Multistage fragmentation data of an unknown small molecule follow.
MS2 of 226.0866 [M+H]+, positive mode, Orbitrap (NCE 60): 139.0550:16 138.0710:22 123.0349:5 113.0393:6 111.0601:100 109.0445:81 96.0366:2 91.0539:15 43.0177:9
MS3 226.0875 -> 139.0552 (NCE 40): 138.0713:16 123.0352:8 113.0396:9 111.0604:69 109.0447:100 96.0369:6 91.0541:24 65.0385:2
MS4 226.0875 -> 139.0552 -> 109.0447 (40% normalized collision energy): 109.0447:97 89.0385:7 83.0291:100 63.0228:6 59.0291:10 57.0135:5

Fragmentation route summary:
C11H13FNO3+ -(C3H5NO2)-> C8H8FO+ -(CH2O)-> C7H6F+
Question: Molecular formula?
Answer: C11H12FNO3
Question: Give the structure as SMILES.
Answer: CC(=O)NC(C(=O)O)c1ccc(F)c(C)c1
